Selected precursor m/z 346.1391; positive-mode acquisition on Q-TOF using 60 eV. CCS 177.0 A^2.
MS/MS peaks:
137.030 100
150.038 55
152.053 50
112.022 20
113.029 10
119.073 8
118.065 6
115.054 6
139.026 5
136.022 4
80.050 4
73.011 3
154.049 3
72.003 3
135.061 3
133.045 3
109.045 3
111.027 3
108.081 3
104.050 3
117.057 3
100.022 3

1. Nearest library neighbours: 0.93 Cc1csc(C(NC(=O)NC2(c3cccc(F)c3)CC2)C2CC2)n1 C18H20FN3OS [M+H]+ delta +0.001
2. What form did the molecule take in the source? [M+H]+
3. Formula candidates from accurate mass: C17H19N3O5 (-1.9 ppm), C18H20FN3OS (+2.1 ppm), C11H25Cl2N5O3 (-4.7 ppm), C14H20FN3O6 (-5.2 ppm), C13H20F5N3S (+5.8 ppm); 66 CHNOPSFCl formulas within 10 ppm
4. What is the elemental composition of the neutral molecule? C18H20FN3OS
5. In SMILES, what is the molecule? Cc1csc(C(NC(=O)NC2(c3ccccc3F)CC2)C2CC2)n1
